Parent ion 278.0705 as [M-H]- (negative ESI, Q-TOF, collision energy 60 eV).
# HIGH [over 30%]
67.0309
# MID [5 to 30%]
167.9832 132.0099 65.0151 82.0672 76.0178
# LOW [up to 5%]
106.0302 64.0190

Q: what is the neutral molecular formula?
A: C13H14ClN3O2
Q: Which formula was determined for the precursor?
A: C13H13ClN3O2-
Q: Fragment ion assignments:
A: 132.0099 C7H2NO2-, 67.0309 C3H3N2-, 65.0151 C3HN2-
Q: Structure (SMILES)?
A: C(=O)(Nc1ccc(O)c(Cl)c1)c1ccnn1C(C)C
